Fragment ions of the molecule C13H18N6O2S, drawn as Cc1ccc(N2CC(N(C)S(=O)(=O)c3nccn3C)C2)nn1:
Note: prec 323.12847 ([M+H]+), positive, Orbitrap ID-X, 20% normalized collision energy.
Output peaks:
(83.06018,6); (110.07111,2); (122.07111,2); (136.08678,7); (138.10257,2); (148.08676,76); (150.10246,16); (162.10251,6); (176.04892,4); (216.12438,9); (228.12433,3); (230.14016,7); (259.16665,100); (323.12844,21).
